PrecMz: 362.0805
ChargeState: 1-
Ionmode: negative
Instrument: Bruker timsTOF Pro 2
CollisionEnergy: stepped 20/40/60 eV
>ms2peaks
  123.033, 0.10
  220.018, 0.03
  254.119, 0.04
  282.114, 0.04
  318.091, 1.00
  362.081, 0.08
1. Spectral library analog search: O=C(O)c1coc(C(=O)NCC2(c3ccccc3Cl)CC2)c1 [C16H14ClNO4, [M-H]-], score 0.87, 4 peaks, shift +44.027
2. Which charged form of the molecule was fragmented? [M-H]-
3. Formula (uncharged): C18H18ClNO5
4. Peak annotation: 318.091 C17H17ClNO3-; 282.114 C17H16NO3-; 123.033 C6H5NO2-
5. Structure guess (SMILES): O=C(O)c1ccc(C(=O)NCC2(c3ccccc3Cl)CCOCC2)o1
